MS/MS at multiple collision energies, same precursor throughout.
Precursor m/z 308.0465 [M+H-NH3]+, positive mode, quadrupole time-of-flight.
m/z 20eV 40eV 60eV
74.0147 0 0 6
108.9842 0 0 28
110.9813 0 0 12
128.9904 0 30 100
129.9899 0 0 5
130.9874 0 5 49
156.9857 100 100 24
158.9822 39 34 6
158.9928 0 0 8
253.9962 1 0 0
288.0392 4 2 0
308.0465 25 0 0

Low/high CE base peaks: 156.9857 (C7H3ClFO+) / 128.9904 (C6H3ClF+).
Q: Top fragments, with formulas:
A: 156.9857 C7H3ClFO+; 128.9904 C6H3ClF+; 108.9842 C6H2Cl+
Q: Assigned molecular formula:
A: C13H13ClF4N2O
Q: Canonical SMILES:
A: c1(C(=O)N2CC(N)CCC2C(F)(F)F)cccc(F)c1Cl
